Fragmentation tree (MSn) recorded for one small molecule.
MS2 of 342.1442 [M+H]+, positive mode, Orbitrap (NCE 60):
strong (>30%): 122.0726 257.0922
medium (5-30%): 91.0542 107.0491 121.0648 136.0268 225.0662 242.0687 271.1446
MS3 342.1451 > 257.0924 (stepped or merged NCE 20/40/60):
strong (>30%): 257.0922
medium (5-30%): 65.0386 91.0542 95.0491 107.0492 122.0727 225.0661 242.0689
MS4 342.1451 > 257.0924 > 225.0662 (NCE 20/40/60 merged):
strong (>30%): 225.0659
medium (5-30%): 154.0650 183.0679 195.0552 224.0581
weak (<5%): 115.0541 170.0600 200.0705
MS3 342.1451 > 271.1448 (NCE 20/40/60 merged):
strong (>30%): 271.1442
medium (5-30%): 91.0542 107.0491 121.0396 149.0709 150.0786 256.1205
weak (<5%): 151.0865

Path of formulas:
C18H20N3O4+ -(C4H7NO)-> C14H13N2O3+ -(CH4O)-> C13H9N2O2+
C18H20N3O4+ -(C2HNO2)-> C16H19N2O2+
Question: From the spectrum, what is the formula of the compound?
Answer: C18H19N3O4
Question: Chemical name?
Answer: AUT1
Question: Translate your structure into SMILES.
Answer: CCC1NC(=O)N(c2ccc(Oc3ccc(C)c(OC)c3)nc2)C1=O
